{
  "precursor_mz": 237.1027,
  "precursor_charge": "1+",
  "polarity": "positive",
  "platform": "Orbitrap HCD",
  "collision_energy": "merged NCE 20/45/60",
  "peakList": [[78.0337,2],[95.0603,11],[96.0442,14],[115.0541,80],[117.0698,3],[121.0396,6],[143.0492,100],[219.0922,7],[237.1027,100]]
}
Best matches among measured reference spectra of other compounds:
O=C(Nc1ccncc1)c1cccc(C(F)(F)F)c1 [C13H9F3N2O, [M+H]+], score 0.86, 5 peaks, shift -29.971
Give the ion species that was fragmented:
[M+H]+
Top-ranked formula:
C15H12N2O
Class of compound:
Organoheterocyclic compounds > Imidazopyridines > Imidazopyridinones
Propose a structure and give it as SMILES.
O=C1N=C2C=CC=CN2C12Cc1ccccc1C2
